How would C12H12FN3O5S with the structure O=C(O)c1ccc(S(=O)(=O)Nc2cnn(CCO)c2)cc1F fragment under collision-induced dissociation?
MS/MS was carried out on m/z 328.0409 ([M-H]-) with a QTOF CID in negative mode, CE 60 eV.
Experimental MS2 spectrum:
#1 [95.030] 100
#2 [158.992] 31
#3 [75.024] 15
#4 [111.025] 7
